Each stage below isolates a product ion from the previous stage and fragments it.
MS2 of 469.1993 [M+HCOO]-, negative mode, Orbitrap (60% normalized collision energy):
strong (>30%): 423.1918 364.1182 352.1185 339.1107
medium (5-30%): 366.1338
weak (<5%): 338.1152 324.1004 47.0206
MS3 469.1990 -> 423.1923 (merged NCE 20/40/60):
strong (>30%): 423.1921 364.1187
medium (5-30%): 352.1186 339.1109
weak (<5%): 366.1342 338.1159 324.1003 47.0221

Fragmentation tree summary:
C26H25N6O3- -(CH2O2)-> C25H23N6O-
1. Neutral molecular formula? C25H24N6O
2. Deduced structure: CN1CCN(c2ccc3nc(-c4ccc5nc(-c6cccc(O)c6)[nH]c5c4)[nH]c3c2)CC1
3. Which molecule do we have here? meta-Hoechst
